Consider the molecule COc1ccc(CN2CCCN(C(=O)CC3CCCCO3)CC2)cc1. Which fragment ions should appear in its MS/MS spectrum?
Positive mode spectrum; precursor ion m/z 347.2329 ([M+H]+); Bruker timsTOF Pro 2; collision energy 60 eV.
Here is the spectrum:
(77.0390 10) = C6H5+;
(78.0468 7) = C6H6+;
(91.0549 11) = C7H7+;
(106.0418 3) = C7H6O+;
(121.0655 100) = C8H9O+
